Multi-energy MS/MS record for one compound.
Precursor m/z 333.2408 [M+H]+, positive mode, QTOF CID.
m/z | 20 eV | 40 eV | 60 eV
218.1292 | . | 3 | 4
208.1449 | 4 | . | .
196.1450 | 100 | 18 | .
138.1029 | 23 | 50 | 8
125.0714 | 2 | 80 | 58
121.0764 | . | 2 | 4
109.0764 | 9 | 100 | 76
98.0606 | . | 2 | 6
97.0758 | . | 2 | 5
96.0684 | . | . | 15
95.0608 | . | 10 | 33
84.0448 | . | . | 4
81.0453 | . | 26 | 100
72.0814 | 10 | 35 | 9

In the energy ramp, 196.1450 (C10H18N3O+) starts as the base peak and 81.0453 (C4H5N2+) ends as it.
Annotate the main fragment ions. 196.1450 C10H18N3O+, 138.1029 C7H12N3+, 125.0714 C6H9N2O+, 109.0764 C6H9N2+, 96.0684 C5H8N2+, 95.0608 C5H7N2+, 81.0453 C4H5N2+, 72.0814 C4H10N+. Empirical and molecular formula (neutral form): C17H28N6O. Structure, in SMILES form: CCN1CCOC(CNCc2ccnn2CC)C1c1cnn(C)c1.
